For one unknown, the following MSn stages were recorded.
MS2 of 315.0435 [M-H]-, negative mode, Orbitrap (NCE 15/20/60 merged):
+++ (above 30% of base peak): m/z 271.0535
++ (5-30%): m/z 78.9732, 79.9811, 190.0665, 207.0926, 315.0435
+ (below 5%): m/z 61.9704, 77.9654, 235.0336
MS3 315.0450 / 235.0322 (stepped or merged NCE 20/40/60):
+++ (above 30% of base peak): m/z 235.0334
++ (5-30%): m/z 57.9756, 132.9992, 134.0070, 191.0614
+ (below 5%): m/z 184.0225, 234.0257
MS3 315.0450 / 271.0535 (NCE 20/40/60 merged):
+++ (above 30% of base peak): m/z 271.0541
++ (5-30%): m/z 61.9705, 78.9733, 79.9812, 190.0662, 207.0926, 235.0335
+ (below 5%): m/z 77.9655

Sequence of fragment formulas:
C15H11N2O4S-, minus CH4O4 gives C14H7N2S-
C15H11N2O4S-, minus CO2 gives C14H11N2O2S-
1. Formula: C15H12N2O4S
2. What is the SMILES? CN(C1=NS(=O)(=O)c2ccccc21)c1ccccc1C(=O)O
